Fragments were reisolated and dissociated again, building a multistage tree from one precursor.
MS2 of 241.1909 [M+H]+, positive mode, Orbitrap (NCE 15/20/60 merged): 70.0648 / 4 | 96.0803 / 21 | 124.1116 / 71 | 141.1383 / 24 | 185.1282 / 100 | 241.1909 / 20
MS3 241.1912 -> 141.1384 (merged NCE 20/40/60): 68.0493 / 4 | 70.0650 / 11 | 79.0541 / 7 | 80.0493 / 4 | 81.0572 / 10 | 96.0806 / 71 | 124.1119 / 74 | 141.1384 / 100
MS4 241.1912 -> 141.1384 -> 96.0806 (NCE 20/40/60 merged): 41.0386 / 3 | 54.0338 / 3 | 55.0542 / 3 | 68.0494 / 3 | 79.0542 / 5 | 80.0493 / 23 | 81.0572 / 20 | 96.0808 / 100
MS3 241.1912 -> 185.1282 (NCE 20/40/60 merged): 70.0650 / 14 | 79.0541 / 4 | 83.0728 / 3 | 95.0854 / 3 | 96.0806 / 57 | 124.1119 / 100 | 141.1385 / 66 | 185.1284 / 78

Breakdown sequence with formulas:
C13H25N2O2+ -(C5H8O2)-> C8H17N2+ -(C2H7N)-> C6H10N+
C13H25N2O2+ -(C4H8)-> C9H17N2O2+
1. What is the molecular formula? C13H24N2O2
2. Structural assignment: CC(C)(C)OC(=O)N1CCCC12CCCNC2
